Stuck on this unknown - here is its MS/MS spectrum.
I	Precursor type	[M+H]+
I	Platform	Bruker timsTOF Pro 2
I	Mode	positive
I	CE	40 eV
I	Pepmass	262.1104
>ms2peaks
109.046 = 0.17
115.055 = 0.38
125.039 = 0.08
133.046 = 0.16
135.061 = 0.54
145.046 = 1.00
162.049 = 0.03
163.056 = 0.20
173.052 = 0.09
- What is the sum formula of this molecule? C12H12FN5O
- SMILES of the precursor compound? O=C(NCc1nnn[nH]1)C1CC1c1ccc(F)cc1
